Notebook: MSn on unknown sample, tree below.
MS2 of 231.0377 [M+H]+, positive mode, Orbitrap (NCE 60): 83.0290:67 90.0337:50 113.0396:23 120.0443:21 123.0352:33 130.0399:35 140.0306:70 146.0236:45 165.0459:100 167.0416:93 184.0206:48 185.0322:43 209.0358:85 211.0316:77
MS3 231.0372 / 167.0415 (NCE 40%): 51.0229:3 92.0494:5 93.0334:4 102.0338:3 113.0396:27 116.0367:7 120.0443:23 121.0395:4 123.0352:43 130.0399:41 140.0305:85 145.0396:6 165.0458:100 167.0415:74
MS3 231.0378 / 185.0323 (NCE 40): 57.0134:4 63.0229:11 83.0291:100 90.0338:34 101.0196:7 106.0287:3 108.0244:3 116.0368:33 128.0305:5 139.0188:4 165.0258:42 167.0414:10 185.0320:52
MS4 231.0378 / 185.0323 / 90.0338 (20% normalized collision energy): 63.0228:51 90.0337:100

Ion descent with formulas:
C9H6F3N2O2+, minus CHFO2 gives C8H5F2N2+
C9H6F3N2O2+, minus CH2O2 gives C8H4F3N2+
Formula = C9H5F3N2O2
Smiles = O=C(O)c1ccc2nc(C(F)(F)F)[nH]c2c1
